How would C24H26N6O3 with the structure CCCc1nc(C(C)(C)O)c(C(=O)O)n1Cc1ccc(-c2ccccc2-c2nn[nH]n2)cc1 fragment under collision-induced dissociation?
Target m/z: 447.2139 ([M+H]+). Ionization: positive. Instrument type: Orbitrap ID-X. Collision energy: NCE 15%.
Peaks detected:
m/z (Th) = 179.085, 195.113, 207.092, 235.098, 429.203, 447.214
Abund = 61, 112, 1000, 131, 441, 55
ann = -, C10H15N2O2+, C14H11N2+, C14H11N4+, C24H25N6O2+, C24H27N6O3+
